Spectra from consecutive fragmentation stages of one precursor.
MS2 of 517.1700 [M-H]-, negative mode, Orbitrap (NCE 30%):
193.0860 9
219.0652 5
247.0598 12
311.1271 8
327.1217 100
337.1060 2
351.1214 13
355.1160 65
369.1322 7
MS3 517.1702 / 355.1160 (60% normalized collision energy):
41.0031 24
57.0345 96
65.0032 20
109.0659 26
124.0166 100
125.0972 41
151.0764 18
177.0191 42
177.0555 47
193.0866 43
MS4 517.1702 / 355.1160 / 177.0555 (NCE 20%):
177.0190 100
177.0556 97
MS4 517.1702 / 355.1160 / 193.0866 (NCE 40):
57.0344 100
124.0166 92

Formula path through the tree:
C26H29O11-, minus C6H10O5 gives C20H19O6-, minus C9H6O3 gives C11H13O3-
Question: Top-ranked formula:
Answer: C26H30O11
Question: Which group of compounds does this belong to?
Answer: Phenylpropanoids and polyketides > Flavonoids > Flavonoid glycosides
Question: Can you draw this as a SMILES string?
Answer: CC(C)=CCc1c(OC2OC(CO)C(O)C(O)C2O)cc(O)c2c1OC(c1ccc(O)cc1)C(O)C2=O
Question: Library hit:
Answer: Phellamurin
